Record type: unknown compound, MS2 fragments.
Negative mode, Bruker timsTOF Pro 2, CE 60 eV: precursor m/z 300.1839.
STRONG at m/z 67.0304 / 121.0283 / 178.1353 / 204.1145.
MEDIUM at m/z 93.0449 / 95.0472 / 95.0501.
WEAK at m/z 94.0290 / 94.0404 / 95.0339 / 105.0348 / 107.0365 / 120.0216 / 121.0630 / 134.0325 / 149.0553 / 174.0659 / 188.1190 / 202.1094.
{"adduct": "[M-H]-", "formula": "C16H23N5O", "smiles": "CC(C(=O)Nc1cc(CC2CCCCC2)n[nH]1)n1ccnc1"}
